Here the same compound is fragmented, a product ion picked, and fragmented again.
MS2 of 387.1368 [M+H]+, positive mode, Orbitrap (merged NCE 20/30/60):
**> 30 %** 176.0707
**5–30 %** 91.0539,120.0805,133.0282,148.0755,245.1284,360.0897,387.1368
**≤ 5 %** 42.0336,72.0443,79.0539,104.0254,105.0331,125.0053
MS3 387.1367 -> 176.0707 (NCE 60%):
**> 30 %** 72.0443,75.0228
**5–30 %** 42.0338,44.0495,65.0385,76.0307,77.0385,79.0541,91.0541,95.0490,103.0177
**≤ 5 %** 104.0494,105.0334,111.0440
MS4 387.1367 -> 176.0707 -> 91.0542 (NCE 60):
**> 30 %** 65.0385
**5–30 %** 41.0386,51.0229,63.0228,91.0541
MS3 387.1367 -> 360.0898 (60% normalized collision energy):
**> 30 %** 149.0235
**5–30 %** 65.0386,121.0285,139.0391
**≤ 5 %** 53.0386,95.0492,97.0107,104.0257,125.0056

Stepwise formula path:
C20H23N2O4S+ -(C10H13NO2S)-> C10H10NO2+ -(C3H3NO2)-> C7H7+
What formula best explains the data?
C20H22N2O4S
Which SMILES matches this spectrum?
CN(C)C(=O)c1cccc(C(=O)NC2CC(S(=O)(=O)c3ccccc3)C2)c1
